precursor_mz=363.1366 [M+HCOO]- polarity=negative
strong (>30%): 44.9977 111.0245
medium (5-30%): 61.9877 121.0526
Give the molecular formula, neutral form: C17H19FN2O3. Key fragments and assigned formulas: 121.0526 C7H7NO-. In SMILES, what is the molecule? c1cc(OCCNC(=O)Nc2cc(C)ccc2OC)ccc1F. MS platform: Orbitrap ID-X. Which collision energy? NCE 60.
